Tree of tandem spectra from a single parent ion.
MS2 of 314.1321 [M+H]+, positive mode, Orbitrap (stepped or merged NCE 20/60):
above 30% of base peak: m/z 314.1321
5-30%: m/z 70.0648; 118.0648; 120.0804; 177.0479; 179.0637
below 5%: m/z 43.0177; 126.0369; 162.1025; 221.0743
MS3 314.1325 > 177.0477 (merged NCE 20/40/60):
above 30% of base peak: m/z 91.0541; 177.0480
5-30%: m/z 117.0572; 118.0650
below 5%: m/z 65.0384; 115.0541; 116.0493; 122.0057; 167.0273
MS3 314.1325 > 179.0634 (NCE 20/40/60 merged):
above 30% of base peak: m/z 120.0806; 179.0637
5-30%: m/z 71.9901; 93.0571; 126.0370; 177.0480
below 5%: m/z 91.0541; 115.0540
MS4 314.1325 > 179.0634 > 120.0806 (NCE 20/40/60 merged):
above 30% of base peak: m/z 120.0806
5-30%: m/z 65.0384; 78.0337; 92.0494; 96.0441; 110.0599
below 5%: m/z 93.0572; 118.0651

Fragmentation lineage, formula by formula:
C17H20N3OS+ -(C8H11NO)-> C9H9N2S+
C17H20N3OS+ -(C8H9NO)-> C9H11N2S+ -(CHNS)-> C8H10N+
What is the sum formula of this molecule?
C17H19N3OS
Tentative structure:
CC(=O)c1c(N2CCCC2)nc(=S)n(-c2ccccc2)c1C
Name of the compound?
1-[6-methyl-1-phenyl-4-(1-pyrrolidinyl)-2-thioxo-1,2-dihydro-5-pyrimidinyl]ethanone
